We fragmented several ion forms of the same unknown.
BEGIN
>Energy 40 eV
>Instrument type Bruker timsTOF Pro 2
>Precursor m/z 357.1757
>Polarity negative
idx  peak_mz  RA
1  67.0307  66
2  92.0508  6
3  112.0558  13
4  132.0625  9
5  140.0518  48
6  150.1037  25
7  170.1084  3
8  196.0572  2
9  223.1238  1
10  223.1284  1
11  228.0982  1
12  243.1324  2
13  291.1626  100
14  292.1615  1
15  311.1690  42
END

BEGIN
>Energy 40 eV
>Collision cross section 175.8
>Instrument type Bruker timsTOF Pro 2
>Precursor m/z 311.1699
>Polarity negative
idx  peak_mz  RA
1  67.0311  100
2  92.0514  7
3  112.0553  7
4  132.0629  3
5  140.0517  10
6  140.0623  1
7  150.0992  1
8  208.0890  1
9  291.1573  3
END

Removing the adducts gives 312.1775 from 357.1757 as [M+HCOO]-; 312.1772 from 311.1699 as [M-H]-.
Q: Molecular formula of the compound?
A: C15H22F2N4O
Q: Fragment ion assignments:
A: from the [M+HCOO]- precursor, 311.1690 C15H21F2N4O-; 291.1626 C15H20FN4O-; 150.1037 C8H12N3-; 140.0518 C7H7FNO-; 112.0558 C6H7FN-
Q: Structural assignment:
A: FC1(F)CCC(NC(=O)N2CCC(n3ccnc3)CC2)CC1
